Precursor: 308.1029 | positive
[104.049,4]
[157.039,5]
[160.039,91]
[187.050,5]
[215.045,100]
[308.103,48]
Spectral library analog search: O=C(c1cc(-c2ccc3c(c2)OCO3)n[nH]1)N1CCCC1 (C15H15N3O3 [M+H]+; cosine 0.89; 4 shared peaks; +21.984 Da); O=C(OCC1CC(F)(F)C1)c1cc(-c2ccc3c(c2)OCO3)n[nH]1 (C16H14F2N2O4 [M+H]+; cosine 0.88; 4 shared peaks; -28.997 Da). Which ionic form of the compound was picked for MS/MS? [M+H]+. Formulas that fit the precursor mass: C17H13N3O3 (-0.2 ppm), C15H15F2N3S (+0.5 ppm), C11H14N7O2P (+3.1 ppm); 22 CHNOPSFCl formulas within 5 ppm. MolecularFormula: C17H13N3O3. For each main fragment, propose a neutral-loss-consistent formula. 215.045 C11H7N2O3+, 187.050 C10H7N2O2+, 157.039 C9H5N2O+, 104.049 C7H6N+. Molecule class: Benzene and substituted derivatives / Anilides. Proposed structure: Nc1nc2cc3c(cc2cc1C(=O)Nc1ccccc1)OCO3. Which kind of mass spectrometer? Orbitrap ID-X. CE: stepped or merged NCE 20/30/60.
